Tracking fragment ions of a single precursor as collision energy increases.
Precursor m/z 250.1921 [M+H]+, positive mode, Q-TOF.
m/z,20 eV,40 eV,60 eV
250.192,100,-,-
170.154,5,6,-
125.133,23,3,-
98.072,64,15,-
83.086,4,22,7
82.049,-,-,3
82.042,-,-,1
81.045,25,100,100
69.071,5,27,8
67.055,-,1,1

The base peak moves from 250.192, C14H24N3O+, at the lowest energy to 81.045, C4H5N2+, at the highest.
Fragments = 125.133 C9H17+; 98.072 C4H8N3+; 83.086 C6H11+; 81.045 C4H5N2+; 69.071 C5H9+
Formula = C14H23N3O
Smiles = C1(C)(C)CC(C)CC(C(=O)NCc2ncc[nH]2)C1
